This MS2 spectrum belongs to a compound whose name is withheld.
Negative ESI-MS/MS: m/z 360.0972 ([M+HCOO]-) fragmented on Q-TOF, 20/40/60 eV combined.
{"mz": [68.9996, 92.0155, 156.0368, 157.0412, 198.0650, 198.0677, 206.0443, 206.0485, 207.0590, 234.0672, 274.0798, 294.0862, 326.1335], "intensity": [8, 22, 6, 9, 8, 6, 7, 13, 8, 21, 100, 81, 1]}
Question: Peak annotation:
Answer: 294.0862 C14H11F3N3O-; 274.0798 C14H10F2N3O-; 198.0677 C11H8N3O-
Question: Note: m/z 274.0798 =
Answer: C14H10F2N3O-
Question: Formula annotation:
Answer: C14H13F4N3O
Question: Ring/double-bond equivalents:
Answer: 8
Question: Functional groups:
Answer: amide; tertiary amine; nitrile; benzene ring; pyrrolidine; trifluoromethyl; aryl fluoride
Question: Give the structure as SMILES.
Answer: N#Cc1ccc(F)c(CN2CC(C(N)=O)C(C(F)(F)F)C2)c1
